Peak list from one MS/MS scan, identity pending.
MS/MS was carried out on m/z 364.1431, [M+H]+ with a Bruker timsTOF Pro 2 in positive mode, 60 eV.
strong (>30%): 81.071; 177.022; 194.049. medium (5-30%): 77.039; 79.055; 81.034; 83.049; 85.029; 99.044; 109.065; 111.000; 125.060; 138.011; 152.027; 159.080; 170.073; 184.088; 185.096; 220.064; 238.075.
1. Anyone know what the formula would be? C18H22ClN3O3
2. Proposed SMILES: c1(-c2ccc(Cl)cc2)cc(NC(=O)CC2CCCOC2)n(CCO)n1
